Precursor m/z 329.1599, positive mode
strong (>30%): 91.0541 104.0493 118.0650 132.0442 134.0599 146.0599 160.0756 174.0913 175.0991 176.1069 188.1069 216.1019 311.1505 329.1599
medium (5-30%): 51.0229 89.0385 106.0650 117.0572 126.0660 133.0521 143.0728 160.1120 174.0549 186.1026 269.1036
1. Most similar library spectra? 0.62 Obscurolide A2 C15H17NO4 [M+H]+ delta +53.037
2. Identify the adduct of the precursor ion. [M+H]+
3. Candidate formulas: C10H17FN10O2 (+1.9 ppm), C13H25FO8 (-2.2 ppm), C17H20N4O3 (-2.8 ppm), C9H22ClFN8O2 (-3.7 ppm); 23 CHNOPSFCl formulas within 5 ppm
4. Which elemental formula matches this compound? C17H20N4O3
5. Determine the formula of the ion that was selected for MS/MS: C17H21N4O3+
6. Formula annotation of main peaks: 311.1505 C17H19N4O2+; 216.1019 C13H14NO2+; 188.1069 C12H14NO+; 118.0650 C8H8N+; 104.0493 C7H6N+
7. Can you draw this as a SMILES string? Cc1noc(CNC(=O)COc2cccc3c2ccn3C(C)C)n1
8. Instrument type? Orbitrap ID-X, MSn scans merged into one pseudo-MS2
9. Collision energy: stepped or merged NCE 20/30/40/60
